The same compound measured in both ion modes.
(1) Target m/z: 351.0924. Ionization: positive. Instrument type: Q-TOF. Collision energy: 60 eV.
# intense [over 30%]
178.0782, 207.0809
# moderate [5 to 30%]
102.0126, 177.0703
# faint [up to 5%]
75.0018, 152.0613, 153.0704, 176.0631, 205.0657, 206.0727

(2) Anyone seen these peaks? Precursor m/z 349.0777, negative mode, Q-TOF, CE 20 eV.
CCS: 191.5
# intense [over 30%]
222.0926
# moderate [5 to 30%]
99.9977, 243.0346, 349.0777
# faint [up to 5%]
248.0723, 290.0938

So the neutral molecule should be 350.0851 from 351.0924 as [M+H]+; 350.0850 from 349.0777 as [M-H]-.
- What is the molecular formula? C18H14N4O2S
- Give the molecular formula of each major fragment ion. from the [M+H]+ precursor, 207.0809 C15H11O+, 178.0782 C14H10+, 177.0703 C14H9+, 102.0126 C2H4N3S+
- Suggested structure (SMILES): O=C(Nc1nncs1)NC(c1ccccc1)c1cc2ccccc2o1
